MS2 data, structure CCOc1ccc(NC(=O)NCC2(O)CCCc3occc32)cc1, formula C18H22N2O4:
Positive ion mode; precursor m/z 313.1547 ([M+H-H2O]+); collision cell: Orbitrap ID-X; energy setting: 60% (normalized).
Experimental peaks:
intense (>30%): 105.0695 [C8H9+], 133.0644 [C9H9O+]
moderate (5-30%): 55.0176 [C3H3O+], 79.0539 [C6H7+], 103.0538 [C8H7+], 115.0539 [C9H7+]
faint (<5%): 81.0332 [C5H5O+], 91.0539 [C7H7+], 108.0440 [C6H6NO+], 110.0597 [C6H8NO+], 122.0595 [C7H8NO+], 122.0961 [C8H12N+], 132.0805 [C9H10N+], 138.0910 [C8H12NO+], 150.0911 [C9H12NO+], 167.0851
